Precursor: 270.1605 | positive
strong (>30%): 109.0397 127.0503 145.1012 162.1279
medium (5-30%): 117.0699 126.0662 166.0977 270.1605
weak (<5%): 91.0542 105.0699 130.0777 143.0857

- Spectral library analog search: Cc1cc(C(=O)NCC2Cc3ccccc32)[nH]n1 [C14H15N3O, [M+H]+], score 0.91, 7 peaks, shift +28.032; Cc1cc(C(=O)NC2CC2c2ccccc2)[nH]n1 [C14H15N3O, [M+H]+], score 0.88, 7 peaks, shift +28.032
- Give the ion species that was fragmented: [M+H]+
- What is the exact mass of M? 269.1528
- Formulas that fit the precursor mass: C8H21ClFN7 (+0.5 ppm), C16H19N3O (+1.5 ppm), C8H23N5O3S (+3.9 ppm), C14H24NO2P (-4.6 ppm); 5 CHNOPSFCl formulas within 5 ppm
- Elemental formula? C16H19N3O
- Deduce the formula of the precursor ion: C16H20N3O+
- Which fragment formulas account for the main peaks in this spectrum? 166.0977 C8H12N3O+; 162.1279 C11H16N+; 145.1012 C11H13+; 117.0699 C9H9+; 109.0397 C5H5N2O+
- Suggested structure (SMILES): CCC1Cc2ccccc2CN1C(=O)c1cc(C)[nH]n1
- MS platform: Orbitrap ID-X
- Energy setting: NCE 30%
